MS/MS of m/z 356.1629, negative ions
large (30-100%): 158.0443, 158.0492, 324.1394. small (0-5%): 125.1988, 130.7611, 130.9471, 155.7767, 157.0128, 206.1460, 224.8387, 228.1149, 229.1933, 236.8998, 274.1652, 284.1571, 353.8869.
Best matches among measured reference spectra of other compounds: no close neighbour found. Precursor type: [M-H]-. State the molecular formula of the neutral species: C19H23N3O4. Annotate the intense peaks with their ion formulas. 324.1394 C18H18N3O3-, 158.0492 C9H6N2O-. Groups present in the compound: carboxylic acid, amide, methoxy, benzene ring, piperidine, pyrazole. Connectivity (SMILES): COc1ccc(-n2ccc(C(=O)N3CCCCC3CCC(=O)O)n2)cc1. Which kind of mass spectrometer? Bruker timsTOF Pro 2. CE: 40 eV. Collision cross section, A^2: 196.2.
